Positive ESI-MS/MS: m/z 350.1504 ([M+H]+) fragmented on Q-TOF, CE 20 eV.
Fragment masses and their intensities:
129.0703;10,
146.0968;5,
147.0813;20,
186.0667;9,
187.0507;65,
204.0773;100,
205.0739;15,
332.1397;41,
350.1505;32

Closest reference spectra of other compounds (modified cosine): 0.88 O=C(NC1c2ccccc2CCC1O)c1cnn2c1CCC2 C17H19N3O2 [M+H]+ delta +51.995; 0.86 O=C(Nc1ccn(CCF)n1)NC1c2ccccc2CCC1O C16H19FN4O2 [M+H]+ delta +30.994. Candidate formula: C20H19N3O3. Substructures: amide, alcohol, benzene ring, pyridine. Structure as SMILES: Cc1onc(-c2ccccn2)c1C(=O)NC1c2ccccc2CCC1O.
